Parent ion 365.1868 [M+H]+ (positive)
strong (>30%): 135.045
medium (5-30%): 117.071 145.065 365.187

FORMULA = C22H24N2O3
FRAGMENTS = 145.065 C10H9O+; 135.045 C8H7O2+; 117.071 C9H9+
DIAGNOSTIC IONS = 135.045 = methylenedioxybenzyl or methoxybenzoyl
SMILES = c1cccc(C2(C(=O)N3CCN(C(=O)c4ccc(OC)cc4)CC3)CC2)c1
INSTRUMENT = Bruker timsTOF Pro 2
COLLISION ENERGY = 20 eV
CCS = 191.3
